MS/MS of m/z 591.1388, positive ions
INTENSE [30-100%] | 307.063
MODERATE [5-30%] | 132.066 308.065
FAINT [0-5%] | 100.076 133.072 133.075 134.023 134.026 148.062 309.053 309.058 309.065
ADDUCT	[2M+Na]+
FORMULA	C11H13FN4O2S
SMILES	CC(C)n1cnc(S(=O)(=O)Nc2ncccc2F)c1
INSTRUMENT	Bruker timsTOF Pro 2
COLLISION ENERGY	60 eV
CCS	232.1
